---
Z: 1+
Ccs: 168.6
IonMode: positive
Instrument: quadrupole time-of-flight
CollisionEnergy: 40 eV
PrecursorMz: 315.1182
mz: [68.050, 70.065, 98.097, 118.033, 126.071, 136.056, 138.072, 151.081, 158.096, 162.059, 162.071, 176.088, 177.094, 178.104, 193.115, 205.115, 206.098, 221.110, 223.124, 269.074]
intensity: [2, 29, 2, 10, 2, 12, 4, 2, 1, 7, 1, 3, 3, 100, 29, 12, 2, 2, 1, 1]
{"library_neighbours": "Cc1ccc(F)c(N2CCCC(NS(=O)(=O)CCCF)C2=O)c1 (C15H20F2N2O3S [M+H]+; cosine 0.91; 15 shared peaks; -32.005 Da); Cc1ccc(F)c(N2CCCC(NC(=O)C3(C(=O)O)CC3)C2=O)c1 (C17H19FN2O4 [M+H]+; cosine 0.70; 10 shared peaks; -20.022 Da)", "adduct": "[M+H]+", "candidate_formulas": "C12H24FO4PS (-2.5 ppm), C14H19FN2O3S (+2.8 ppm), C11H17F3N2O5 (+6.3 ppm), C16H17F3O3 (-6.5 ppm), C16H20ClFO3 (+7.7 ppm); 52 CHNOPSFCl formulas within 10 ppm", "formula": "C14H19FN2O3S", "fragments": "205.115 C12H14FN2+; 193.115 C11H14FN2+; 178.104 C11H13FN+; 136.056 C8H7FN+; 70.065 C4H8N+", "smiles": "CCS(=O)(=O)NC1CCCN(c2cc(C)ccc2F)C1=O", "name": "N-[1-(2-fluoro-5-methylphenyl)-2-oxopiperidin-3-yl]ethane-1-sulfonamide"}
